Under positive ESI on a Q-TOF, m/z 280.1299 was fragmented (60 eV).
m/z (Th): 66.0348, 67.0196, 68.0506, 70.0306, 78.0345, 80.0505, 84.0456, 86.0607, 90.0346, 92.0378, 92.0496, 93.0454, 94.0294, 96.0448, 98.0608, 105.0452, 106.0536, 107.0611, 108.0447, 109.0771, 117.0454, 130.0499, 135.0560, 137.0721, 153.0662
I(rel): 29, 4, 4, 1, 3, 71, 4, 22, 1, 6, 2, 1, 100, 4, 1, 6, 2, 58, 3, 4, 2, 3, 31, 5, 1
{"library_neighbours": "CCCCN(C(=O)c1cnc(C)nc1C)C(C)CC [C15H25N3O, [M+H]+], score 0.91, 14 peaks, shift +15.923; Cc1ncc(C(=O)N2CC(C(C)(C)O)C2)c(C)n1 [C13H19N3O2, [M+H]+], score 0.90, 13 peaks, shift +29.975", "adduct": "[M+H]+", "neutral_mass": "279.1219", "formula": "C13H17N3O4", "smiles": "Cc1ncc(C(=O)N2CCOCC2CC(=O)O)c(C)n1"}
